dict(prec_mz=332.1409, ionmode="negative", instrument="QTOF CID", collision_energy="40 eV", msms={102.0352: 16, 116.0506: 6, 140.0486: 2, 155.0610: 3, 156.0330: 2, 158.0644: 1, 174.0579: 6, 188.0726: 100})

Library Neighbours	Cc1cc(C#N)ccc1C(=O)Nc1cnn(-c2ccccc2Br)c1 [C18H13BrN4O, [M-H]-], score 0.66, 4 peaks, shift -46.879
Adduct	[M-H]-
Candidate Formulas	C20H19N3O2 (+1.3 ppm), C9H22ClF2N7O2 (-2.9 ppm), C17H23ClF3N (+3.2 ppm), C18H24NO3P (-3.6 ppm); 48 CHNOPSFCl formulas within 10 ppm
Formula	C20H19N3O2
Precursor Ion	C20H18N3O2-
Fragments	188.0726 C11H10NO2-, 116.0506 C8H6N-, 102.0352 C7H4N-
Smiles	CN1CC(C(=O)N(C)Cc2cccc(C#N)c2)c2ccccc2C1=O
Name	N-[(3-cyanophenyl)methyl]-N,2-dimethyl-1-oxo-1,2,3,4-tetrahydroisoquinoline-4-carboxamide
